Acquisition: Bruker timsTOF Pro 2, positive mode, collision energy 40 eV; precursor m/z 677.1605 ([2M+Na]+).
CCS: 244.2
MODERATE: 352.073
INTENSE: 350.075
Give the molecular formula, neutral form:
C11H16F3N3O3S
